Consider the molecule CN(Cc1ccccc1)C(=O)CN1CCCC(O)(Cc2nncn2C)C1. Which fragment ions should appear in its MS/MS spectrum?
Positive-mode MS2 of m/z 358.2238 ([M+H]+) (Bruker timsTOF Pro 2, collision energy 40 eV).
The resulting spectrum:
• 91.055  12 C7H7+
• 98.072  14 C4H8N3+
• 108.081  7 C7H10N+
• 112.076  100 C6H10NO+
• 148.087  6 C8H10N3+
• 162.099  6
• 166.098  9 C8H12N3O+
• 178.098  5 C9H12N3O+
• 191.129  27 C10H15N4+
• 209.140  16 C10H17N4O+
• 257.165  39 C16H21N2O+
• 261.160  6 C15H21N2O2+
